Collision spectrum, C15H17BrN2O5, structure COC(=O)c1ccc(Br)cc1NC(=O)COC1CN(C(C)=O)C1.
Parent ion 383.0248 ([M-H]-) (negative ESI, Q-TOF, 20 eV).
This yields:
78.9194 [5](Br-) 116.0343 [14] 210.9375 [4] 221.9545 [10](C9H5BrNO-) 223.9354 [4](C8H3BrNO2-) 227.9669 [40](C8H7BrNO2-) 228.9516 [6] 235.9696 [2](C10H7BrNO-) 247.9731 [2](C11H7BrNO-) 251.9307 [13](C9H3BrNO3-) 252.9422 [3] 276.9982 [7](C12H10BrN2O-) 292.9942 [31](C12H10BrN2O2-) 308.9891 [21](C12H10BrN2O3-) 316.0222 [2](C12H15BrNO4-) 323.0038 [16](C13H12BrN2O3-) 341.0147 [33](C13H14BrN2O4-) 350.9980 [50](C14H12BrN2O4-) 383.0252 [100](C15H16BrN2O5-)
CCS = 182.2
